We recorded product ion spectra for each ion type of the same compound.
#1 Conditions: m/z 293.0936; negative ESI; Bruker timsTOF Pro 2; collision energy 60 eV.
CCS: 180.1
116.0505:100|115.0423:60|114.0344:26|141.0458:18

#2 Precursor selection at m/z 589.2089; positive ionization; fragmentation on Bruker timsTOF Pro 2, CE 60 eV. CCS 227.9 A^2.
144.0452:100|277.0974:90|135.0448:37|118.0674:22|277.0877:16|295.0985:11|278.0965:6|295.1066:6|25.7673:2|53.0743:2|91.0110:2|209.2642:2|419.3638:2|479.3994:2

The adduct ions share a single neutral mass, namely 294.1009 from 293.0936 as [M-H]-; 294.1008 from 589.2089 as [2M+H]+.
formula	C17H14N2O3
fragments	from the [2M+H]+ precursor, 295.1066 C17H15N2O3+, 277.0974 C17H13N2O2+, 144.0452 C9H6NO+, 135.0448 C8H7O2+
smiles	c1c(C(=O)NCc2cccc(C(=O)O)c2)ccc2[nH]ccc12
